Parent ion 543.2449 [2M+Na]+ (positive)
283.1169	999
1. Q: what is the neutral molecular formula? C13H16N4O2
2. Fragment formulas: 283.1169 C13H16N4NaO2+
3. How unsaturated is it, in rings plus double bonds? 8
4. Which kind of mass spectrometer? Bruker timsTOF Pro 2
5. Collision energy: 20 eV
6. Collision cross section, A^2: 208.8
